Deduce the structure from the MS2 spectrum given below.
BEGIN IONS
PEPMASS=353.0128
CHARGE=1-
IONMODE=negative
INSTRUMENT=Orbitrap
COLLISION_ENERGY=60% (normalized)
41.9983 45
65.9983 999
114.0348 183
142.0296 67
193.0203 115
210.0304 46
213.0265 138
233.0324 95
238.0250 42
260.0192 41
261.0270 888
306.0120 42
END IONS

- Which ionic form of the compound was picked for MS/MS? [M-H]-
- Based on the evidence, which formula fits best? C13H5F3N4O5
- Can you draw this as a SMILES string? N#Cc1c(C(F)(F)F)c([N+](=O)[O-])c(-c2cccc([N+](=O)[O-])c2)[nH]c1=O
- So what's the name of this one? SynuClean-D
